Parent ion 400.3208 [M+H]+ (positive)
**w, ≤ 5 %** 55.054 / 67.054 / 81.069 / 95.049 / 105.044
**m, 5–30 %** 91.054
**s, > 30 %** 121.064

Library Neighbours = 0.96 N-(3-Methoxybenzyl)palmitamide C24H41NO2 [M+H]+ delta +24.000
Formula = C26H41NO2
Precursor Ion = C26H42NO2+
Diagnostic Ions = 91.054 = benzyl/tropylium
Class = Benzenoids > Phenol ethers
Smiles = C(CC)CCC=CCC=CCCCCCCCC(=O)NCc1cccc(OC)c1
Name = (9Z,12Z)-N-(3-Methoxybenzyl)Octadeca-9,12-Dienamide
Reported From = Lepidium meyenii
Instrument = Orbitrap ID-X
Collision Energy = 60% (normalized)
